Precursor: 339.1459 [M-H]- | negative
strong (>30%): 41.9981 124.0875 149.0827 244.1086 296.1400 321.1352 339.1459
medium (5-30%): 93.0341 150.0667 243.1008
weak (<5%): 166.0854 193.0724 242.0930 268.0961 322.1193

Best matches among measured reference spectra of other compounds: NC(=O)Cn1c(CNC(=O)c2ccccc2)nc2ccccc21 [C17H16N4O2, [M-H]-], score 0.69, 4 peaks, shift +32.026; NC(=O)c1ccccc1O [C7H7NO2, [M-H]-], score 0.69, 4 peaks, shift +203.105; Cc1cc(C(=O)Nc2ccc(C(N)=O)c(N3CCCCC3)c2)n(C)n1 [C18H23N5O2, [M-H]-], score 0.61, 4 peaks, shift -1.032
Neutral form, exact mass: 340.1535
Candidate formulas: C18H20N4O3 (-1.1 ppm), C12H21N8O2P (+2.0 ppm), C13H23F3N4OS (-3.8 ppm); 26 CHNOPSFCl formulas within 5 ppm
Which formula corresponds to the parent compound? C18H20N4O3
Assign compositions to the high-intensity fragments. 296.1400 C17H18N3O2-, 244.1086 C13H14N3O2-, 41.9981 CNO-
Anything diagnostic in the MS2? 41.9981 = cyanate
What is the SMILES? C#CCCOc1ccc(C(=O)Nc2c(C(N)=O)n[nH]c2C(C)C)cc1
MS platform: Orbitrap ID-X
CE: NCE 30%
